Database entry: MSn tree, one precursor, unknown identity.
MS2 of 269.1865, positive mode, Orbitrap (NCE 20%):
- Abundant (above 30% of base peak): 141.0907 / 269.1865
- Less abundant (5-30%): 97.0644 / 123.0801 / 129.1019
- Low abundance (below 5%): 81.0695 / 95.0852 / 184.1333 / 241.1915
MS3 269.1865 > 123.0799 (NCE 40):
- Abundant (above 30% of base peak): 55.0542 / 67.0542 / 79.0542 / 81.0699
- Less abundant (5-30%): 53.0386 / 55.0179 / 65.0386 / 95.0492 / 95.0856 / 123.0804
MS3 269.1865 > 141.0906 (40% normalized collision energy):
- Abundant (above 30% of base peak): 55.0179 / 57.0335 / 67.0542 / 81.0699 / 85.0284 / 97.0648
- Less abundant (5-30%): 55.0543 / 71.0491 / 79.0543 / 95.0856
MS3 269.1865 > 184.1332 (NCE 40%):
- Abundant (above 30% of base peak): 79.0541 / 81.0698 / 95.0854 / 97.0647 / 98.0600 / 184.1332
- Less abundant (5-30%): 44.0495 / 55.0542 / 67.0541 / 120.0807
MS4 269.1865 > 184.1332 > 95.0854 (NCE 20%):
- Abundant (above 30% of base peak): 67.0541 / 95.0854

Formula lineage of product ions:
C14H25N2O3+ -(C6H14N2O2)-> C8H11O+
C14H25N2O3+ -(C6H12N2O)-> C8H13O2+
C14H25N2O3+ -(C4H7NO)-> C10H18NO2+ -(C3H7NO2)-> C7H11+
What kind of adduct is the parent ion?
[M+H]+
Best-fit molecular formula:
C14H24N2O3
Please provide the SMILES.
CCC1C(=O)NCCN1C(=O)CCC1CCCCO1
